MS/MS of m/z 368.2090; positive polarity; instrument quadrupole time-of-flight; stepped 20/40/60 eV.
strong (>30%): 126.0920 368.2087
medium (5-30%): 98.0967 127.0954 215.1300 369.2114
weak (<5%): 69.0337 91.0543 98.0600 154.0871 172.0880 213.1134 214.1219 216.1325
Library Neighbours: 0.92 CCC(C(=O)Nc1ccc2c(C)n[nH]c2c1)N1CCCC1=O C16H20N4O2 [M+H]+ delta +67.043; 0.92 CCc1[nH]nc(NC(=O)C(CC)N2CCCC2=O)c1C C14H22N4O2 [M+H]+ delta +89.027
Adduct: [M+H]+
Candidate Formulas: C20H25N5O2 (+2.4 ppm), C17H29ClF3N3 (+4.1 ppm), C16H31ClFN3O3 (-5.6 ppm); 35 CHNOPSFCl formulas within 10 ppm
Formula: C20H25N5O2
Fragments: 215.1300 C12H15N4+, 154.0871 C8H12NO2+, 126.0920 C7H12NO+, 98.0967 C6H12N+, 69.0337 C4H5O+
Smiles: C1CN(C(=O)C(CC)N2CCCC2=O)Cc2nnc(Cc3ccccc3)n21
Name: 1-(1-{3-benzyl-5H,6H,7H,8H-[1,2,4]triazolo[4,3-a]pyrazin-7-yl}-1-oxobutan-2-yl)pyrrolidin-2-one
